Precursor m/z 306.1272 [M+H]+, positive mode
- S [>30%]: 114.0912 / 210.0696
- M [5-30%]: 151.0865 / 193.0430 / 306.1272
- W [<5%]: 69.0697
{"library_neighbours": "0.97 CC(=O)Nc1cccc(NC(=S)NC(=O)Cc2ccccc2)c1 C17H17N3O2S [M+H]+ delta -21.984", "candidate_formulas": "C15H19N3O2S (+0.4 ppm), C15H16F5N (-1.2 ppm), C8H19N9S2 (-1.8 ppm), C13H21FNO4P (+2.3 ppm); 20 CHNOPSFCl formulas within 5 ppm", "formula": "C15H19N3O2S", "smiles": "CC(=O)Nc1ccc(NC(=S)NC(=O)C2CCCC2)cc1", "instrument": "Orbitrap ID-X", "collision_energy": "NCE 15"}
